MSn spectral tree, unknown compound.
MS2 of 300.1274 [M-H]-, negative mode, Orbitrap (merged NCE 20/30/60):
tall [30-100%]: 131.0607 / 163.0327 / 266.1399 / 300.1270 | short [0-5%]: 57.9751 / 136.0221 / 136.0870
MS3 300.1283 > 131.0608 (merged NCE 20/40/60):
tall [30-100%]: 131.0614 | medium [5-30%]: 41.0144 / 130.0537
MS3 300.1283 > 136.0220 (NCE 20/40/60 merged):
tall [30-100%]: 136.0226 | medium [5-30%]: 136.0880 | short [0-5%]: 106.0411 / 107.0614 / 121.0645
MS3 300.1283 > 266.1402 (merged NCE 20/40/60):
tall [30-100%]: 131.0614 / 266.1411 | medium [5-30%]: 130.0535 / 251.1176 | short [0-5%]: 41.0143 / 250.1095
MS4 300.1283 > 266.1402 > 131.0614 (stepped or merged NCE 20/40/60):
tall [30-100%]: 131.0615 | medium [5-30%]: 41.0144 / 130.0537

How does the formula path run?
C15H18N5S- -(C8H12N4)-> C7H6NS-
C15H18N5S- -(H2S)-> C15H16N5-
1. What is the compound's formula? C15H19N5S
2. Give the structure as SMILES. Cc1ccc(NC(=S)NN(C)c2nc(C)cnc2C)cc1
